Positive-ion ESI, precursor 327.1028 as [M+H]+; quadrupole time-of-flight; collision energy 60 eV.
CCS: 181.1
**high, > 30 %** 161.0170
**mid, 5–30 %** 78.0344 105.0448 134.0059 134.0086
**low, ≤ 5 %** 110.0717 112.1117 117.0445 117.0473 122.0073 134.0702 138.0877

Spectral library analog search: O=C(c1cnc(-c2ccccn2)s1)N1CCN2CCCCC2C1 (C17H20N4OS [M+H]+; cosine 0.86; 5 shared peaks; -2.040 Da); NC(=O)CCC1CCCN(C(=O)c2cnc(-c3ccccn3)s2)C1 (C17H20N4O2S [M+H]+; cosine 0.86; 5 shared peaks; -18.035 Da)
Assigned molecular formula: C15H14N6OS
Main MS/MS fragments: 161.0170 C8H5N2S+; 105.0448 C6H5N2+; 78.0344 C5H4N+
Which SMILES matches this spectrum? Cc1nnc2n1CCN(C(=O)c1cnc(-c3ccccn3)s1)C2
